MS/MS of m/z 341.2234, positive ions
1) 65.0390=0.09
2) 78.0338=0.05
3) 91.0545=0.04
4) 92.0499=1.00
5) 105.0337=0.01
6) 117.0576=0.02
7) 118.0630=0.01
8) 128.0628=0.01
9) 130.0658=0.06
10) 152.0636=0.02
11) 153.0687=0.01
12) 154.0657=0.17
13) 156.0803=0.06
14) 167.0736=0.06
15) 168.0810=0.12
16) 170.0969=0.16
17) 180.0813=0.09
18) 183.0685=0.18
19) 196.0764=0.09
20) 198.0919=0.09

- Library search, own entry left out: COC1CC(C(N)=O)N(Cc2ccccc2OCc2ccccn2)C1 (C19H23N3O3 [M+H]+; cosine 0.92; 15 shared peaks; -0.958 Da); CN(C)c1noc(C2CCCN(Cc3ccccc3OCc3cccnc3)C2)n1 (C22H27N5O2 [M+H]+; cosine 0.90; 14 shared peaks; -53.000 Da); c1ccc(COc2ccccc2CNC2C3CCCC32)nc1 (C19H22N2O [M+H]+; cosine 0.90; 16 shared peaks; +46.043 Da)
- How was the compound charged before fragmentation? [M+H]+
- what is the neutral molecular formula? C21H28N2O2
- Predicted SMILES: C(NCC1CCOC(C)(C)C1)c1ccccc1OCc1ccccn1
- Instrument: Bruker timsTOF Pro 2
- Which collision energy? 60 eV
- Collision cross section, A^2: 183.9
